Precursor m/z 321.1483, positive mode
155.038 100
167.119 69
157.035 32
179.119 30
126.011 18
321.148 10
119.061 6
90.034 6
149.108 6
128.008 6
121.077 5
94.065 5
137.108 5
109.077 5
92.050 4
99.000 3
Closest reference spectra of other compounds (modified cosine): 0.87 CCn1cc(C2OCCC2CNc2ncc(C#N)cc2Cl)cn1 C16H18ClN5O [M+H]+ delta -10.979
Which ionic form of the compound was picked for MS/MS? [M+H]+
Which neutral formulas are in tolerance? C21H20O3 (-0.7 ppm), C16H21ClN4O (+2.0 ppm), C8H22F2N6O3S (-10.0 ppm); 44 CHNOPSFCl formulas within 10 ppm
MolecularFormula: C16H21ClN4O
Annotate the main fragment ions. 179.119 C10H15N2O+; 167.119 C9H15N2O+; 155.038 C7H8ClN2+; 149.108 C9H13N2+; 126.011 C6H5ClN+; 121.077 C7H9N2+; 119.061 C7H7N2+; 90.034 C6H4N+
What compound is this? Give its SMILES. CCn1cc(C2OCCC2CNc2nccc(C)c2Cl)cn1
MS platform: Bruker timsTOF Pro 2
Which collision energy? 20/40/60 eV combined
CCS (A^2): 174.5
